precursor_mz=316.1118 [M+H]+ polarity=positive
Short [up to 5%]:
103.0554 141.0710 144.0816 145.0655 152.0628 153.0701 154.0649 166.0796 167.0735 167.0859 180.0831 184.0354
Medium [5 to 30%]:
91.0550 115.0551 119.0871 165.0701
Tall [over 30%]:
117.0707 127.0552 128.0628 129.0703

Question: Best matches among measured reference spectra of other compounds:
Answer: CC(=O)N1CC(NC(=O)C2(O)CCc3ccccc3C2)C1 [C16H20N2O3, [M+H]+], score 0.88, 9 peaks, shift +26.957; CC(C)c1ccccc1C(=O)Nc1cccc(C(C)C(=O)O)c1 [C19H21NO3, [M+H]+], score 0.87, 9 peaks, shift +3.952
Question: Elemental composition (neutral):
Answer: C16H17N3O2S
Question: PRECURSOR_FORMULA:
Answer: C16H18N3O2S+
Question: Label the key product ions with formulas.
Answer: 152.0628 C12H8+, 129.0703 C10H9+, 128.0628 C10H8+, 127.0552 C10H7+, 119.0871 C9H11+, 117.0707 C9H9+, 115.0551 C9H7+, 91.0550 C7H7+
Question: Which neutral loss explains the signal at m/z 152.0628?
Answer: C4H10N3O2S
Question: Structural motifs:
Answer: amide; benzene ring; morpholine
Question: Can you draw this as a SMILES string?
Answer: Cc1nnsc1C(=O)N1CCOC2(CCc3ccccc32)C1
Question: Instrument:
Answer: Bruker timsTOF Pro 2
Question: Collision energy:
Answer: 60 eV
Question: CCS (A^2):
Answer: 169.2
